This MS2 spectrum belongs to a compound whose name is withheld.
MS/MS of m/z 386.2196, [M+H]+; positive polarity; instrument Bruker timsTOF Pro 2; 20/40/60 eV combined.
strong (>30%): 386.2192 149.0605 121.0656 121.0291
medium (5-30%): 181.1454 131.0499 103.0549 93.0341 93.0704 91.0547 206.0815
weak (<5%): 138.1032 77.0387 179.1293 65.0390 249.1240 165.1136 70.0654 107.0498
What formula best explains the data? C20H27N5O3. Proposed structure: CCOc1ccccc1C(=O)NCC(=O)N1CCn2c(C(C)C)nnc2C1C.
